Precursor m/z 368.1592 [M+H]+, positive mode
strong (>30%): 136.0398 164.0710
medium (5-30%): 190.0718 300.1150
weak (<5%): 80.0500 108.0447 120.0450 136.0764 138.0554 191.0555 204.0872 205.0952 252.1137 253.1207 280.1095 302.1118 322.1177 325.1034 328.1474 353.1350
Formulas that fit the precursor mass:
C20H24ClF2NO (+1.3 ppm), C18H20F3N3O2 (+3.2 ppm), C16H17N9O2 (+3.8 ppm), C23H23ClFN (+4.4 ppm), C16H19F6N3 (+9.8 ppm); 77 CHNOPSFCl formulas within 10 ppm
What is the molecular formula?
C18H20F3N3O2
Major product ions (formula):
190.0718 C8H9F3N2+; 164.0710 C9H10NO2+; 136.0398 C7H6NO2+
Enter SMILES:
CCOc1nc(C)ccc1C(=O)Nc1ccc(N(C)C)cc1C(F)(F)F
Instrument:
Bruker timsTOF Pro 2
Collision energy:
40 eV
Collision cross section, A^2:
190.7
